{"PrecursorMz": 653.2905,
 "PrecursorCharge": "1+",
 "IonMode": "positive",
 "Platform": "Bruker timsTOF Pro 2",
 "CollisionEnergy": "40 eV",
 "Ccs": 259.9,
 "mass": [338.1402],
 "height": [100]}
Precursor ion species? [2M+Na]+. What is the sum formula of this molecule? C15H25NO4S.
